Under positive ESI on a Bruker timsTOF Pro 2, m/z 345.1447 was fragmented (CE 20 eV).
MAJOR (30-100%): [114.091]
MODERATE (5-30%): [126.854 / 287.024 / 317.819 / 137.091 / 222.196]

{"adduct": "[M+H]+", "neutral_mass": "344.1372", "candidate_formulas": "C18H20N2O5 (+0.6 ppm), C18H26ClFOS (-0.8 ppm), C11H23ClF2N6S (+3.7 ppm), C14H30ClO3PS (+9.4 ppm); 72 CHNOPSFCl formulas within 10 ppm", "formula": "C18H20N2O5", "fragments": "114.091 C6H12NO+", "smiles": "O=C(O)CCN(CC1CCCO1)C(=O)c1cc2ccccc2c(=O)[nH]1"}
